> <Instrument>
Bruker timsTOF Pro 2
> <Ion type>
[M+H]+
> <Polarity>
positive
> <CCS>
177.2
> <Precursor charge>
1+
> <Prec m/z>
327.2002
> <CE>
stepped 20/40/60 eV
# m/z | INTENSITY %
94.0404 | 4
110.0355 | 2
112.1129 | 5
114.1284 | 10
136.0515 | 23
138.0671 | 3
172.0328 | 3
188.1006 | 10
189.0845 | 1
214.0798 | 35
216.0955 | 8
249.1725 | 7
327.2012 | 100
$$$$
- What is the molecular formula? C16H24F2N4O
- Peak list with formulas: 214.0798 C9H10F2N3O+; 136.0515 C6H6N3O+; 114.1284 C7H16N+
- Enter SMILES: CCC1C(C)CCN1C(=O)c1cnn2c1NC(C)CC2C(F)F
